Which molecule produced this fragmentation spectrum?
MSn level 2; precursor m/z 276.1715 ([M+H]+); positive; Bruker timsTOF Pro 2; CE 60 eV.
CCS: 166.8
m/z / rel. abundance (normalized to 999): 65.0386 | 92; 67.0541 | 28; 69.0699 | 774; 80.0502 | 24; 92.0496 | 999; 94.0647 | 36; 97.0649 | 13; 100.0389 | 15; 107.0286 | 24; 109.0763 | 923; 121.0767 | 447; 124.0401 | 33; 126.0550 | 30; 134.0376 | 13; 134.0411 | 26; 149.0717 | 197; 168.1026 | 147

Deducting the [M+H]+ adduct from the precursor gives 276.1715 - 1.0073 = 275.1642 Da.
With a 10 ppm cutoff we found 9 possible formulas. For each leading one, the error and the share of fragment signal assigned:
C8H21N9S +0.6 ppm, 86%
C15H21N3O2 +3.1 ppm, 97%
C10H22ClN7 +6.2 ppm, 58%
C8H18FN9O +8.7 ppm, 87%
Under C15H21N3O2, m/z 168.1026 reads as C9H14NO2+; under C8H18FN9O it has no valid formula.
On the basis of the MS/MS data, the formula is C15H21N3O2 (+3.1 ppm; 7 rings and double bonds).
My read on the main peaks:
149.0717 C8H9N2O+, loss of C7H13NO
121.0767 C7H9N2+, loss of C8H13NO2
109.0763 C6H9N2+, loss of C9H13NO2
92.0496 C6H6N+, loss of C9H16N2O2
69.0699 C5H9+, loss of C10H13N3O2
Fragments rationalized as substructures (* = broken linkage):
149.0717 *CC(=O)Nc1cc(C)ccn1
109.0763 *Nc1cc(C)ccn1
92.0496 *c1cc(C)ccn1
69.0699 *C1CCCC1
Confirmed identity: 2-(1-cyclopentyl-N-methylformamido)-N-(4-methylpyridin-2-yl)acetamide, C15H21N3O2, Cc1ccnc(NC(=O)CN(C)C(=O)C2CCCC2)c1
